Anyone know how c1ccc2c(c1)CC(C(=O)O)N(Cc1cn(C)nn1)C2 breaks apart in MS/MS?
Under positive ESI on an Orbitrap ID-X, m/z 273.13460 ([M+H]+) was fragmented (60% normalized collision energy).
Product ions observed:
STRONG [over 30%]:
42.03369 [C2H4N+], 68.04918 [C4H6N+], 130.06500 [C9H8N+], 132.08066 [C9H10N+]
MEDIUM [5 to 30%]:
41.03845, 115.05406 [C9H7+]
